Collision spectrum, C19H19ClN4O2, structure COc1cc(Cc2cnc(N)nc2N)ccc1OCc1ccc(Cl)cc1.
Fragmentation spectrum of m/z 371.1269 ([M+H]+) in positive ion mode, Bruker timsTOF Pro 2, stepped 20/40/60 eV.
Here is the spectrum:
# Large [>30%]
123.0672 [C5H7N4+] / 245.1044 / 371.1281 [C19H20ClN4O2+]
# Medium [5-30%]
81.0448 / 216.1011 / 217.1092 [C11H13N4O+]
# Small [<5%]
110.0591 / 187.0982 [C10H11N4+] / 203.0931 [C10H11N4O+] / 243.0879 [C12H11N4O2+]
Collision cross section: 180.3
